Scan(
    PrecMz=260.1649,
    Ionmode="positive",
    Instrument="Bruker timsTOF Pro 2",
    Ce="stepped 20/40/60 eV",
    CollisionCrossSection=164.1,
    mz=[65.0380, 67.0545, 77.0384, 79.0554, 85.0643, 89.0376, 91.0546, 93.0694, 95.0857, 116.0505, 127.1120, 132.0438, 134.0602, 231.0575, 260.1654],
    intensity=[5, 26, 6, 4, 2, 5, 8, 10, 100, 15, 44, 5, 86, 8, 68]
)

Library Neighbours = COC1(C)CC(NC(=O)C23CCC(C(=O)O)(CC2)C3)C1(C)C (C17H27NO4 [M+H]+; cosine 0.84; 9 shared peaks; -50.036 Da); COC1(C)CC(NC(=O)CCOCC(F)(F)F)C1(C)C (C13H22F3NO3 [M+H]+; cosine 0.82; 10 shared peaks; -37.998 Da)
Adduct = [M+H-CH3OH]+
Neutral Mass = 291.1834
Formula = C17H25NO3
Fragments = 134.0602 C8H8NO+; 127.1120 C8H15O+; 95.0857 C7H11+
Smiles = COC1(C)CC(NC(=O)c2ccccc2COC)C1(C)C
